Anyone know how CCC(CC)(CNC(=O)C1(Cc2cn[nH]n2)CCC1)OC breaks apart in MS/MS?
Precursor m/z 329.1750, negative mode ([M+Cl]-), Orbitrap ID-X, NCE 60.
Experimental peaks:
81.0331:276[C3H3N3-] 98.0609:483[C5H8NO-] 107.0499:200[C7H7O-] 120.0453:455 180.1393:252[C11H18NO-] 233.1407:303[C12H17N4O-] 265.1669:999[C13H21N4O2-] 293.1985:409[C15H25N4O2-]
